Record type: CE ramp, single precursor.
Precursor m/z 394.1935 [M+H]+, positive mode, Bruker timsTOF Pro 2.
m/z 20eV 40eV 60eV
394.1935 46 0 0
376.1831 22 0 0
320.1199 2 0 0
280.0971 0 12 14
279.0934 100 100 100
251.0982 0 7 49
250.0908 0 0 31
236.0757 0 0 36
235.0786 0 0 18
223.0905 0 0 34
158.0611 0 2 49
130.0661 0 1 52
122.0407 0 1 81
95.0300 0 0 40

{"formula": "C23H24FN3O2", "smiles": "Cc1cccc(-c2nn(-c3ccc(F)cc3)cc2C(=O)N2CCC(C)(O)CC2)c1"}
